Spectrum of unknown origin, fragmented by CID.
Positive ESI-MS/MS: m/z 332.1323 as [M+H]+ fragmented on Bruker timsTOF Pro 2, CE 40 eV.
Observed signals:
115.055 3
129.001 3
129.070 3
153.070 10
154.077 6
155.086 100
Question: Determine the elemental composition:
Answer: C18H21NO3S
Question: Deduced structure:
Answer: c1(CCN(C)C(=O)C2CCS(=O)(=O)C2)cccc2ccccc12
